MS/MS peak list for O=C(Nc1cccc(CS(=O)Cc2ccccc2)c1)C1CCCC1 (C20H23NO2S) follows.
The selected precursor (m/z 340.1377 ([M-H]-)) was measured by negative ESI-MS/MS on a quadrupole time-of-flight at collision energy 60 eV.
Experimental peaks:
201.116 100 C13H15NO-
132.046 92 C8H6NO-
105.059 51 C7H7N-
CCS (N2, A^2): 186.2
